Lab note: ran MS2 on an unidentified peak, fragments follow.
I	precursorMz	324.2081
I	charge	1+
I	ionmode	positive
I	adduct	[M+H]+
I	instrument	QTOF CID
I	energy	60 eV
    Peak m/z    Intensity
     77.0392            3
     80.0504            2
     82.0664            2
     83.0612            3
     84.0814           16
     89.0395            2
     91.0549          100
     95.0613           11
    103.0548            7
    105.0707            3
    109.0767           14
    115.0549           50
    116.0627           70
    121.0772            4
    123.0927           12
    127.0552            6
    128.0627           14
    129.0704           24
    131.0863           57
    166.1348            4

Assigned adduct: [M+H]+. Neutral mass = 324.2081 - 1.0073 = 323.2008 Da.
How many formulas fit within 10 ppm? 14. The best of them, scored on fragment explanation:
C17H26FN3O2 -0.3 ppm, 98%
C20H25N3O +3.3 ppm, 100%
C17H29N3OS -7.1 ppm, 98%
C13H22FN9 +8.1 ppm, 100%
C20H25N3O and C13H22FN9 tie on the fragments. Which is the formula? C20H25N3O (+3.3 ppm, RDBE 10).
Which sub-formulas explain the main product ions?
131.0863 C10H11+, loss of C10H15N3O
129.0704 C10H9+, loss of C10H17N3O
116.0627 C9H8+, loss of C11H18N3O
115.0549 C9H7+, loss of C11H19N3O
91.0549 C7H7+, loss of C13H19N3O; benzyl/tropylium
So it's Cn1nccc1C1CCN(C(=O)Cc2cccc(C3CC3)c2)CC1, which fits C20H25N3O.
